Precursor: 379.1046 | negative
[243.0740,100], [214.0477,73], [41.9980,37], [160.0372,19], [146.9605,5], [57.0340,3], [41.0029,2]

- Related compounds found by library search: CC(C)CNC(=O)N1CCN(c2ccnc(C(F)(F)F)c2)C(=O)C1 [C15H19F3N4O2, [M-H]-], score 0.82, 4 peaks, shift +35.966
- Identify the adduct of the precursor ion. [M+Cl]-
- Empirical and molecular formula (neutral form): C16H19F3N2O3
- Assign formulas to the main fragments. 57.0340 C3H5O-; 41.9980 CNO-
- Characteristic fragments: 41.9980 = cyanate
- What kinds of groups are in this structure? amide; carbamate; benzene ring; trifluoromethyl
- In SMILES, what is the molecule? CC(C)(C)OC(=O)N1CC(C(=O)Nc2cccc(C(F)(F)F)c2)C1
- Instrument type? Orbitrap ID-X
- Energy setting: NCE 60
